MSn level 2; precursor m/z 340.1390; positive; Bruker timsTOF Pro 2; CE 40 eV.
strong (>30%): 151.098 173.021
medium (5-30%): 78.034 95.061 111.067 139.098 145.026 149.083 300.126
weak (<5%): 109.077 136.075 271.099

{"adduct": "[M+H]+", "neutral_mass": "339.1307", "formula": "C15H16F3N5O", "rdbe": "9", "smiles": "c1(C(F)F)cc(C(=O)N2CCCC2c2nc(N)n(C)n2)ccc1F"}
